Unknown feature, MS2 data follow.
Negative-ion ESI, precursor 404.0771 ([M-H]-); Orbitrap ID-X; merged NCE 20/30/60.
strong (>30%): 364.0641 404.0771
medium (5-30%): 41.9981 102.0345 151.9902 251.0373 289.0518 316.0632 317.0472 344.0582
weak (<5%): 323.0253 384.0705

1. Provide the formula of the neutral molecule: C20H15ClF3N3O
2. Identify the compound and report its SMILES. N#Cc1ccc(C2(C3CC3)c3cc(Cl)ccc3NC(=O)N2CC(F)(F)F)cc1
